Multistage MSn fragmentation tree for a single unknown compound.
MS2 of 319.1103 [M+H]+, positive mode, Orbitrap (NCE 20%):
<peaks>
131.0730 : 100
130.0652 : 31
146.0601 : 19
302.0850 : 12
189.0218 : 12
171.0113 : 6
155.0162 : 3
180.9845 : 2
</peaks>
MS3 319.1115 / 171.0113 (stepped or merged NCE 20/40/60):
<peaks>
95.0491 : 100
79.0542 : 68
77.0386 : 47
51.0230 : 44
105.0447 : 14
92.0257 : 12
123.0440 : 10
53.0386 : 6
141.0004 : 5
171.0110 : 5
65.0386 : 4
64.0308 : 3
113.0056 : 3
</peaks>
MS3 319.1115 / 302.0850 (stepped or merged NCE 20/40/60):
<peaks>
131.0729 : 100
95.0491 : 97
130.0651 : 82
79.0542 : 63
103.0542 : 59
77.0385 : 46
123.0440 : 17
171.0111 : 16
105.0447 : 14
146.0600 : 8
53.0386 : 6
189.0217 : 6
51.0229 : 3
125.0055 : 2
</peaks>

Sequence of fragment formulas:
C16H19N2O3S+, minus C9H12N2 gives C7H7O3S+
C16H19N2O3S+, minus H3N gives C16H16NO3S+
Formula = C16H18N2O3S
Smiles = COc1ccccc1S(=O)(=O)NC1Cc2ccccc2C1N
